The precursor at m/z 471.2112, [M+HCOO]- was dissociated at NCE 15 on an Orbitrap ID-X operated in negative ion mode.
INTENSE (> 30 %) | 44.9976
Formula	C20H26N8O3
Groups	methoxy; urea; benzene ring; piperazine; pyrimidine
Smiles	c1(CNC(=O)N2CCN(c3ncnc4c3nnn4CC)CC2)ccc(OC)c(OC)c1
